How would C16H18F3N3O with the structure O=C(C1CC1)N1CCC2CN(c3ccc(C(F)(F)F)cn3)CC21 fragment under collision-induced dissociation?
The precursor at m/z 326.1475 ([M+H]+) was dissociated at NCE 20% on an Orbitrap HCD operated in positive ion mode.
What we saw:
'69.033': 3 <C4H5O+>
'258.121': 12 <C12H15F3N3+>
'326.147': 100 <C16H19F3N3O+>
